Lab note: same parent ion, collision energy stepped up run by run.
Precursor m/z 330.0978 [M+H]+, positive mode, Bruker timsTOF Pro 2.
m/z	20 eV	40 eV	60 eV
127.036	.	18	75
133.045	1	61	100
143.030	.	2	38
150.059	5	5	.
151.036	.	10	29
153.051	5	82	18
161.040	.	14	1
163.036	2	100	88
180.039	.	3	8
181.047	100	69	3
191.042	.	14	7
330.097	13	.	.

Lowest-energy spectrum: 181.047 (C10H7F2O+) on top. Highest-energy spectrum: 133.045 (C9H6F+) on top.
1. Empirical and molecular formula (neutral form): C15H17F2NO3S
2. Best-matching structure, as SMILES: O=C(NC1CCCS(=O)(=O)C1)C1CC1c1cccc(F)c1F
3. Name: 2-(2,3-difluorophenyl)-N-(1,1-dioxo-1lambda6-thian-3-yl)cyclopropane-1-carboxamide
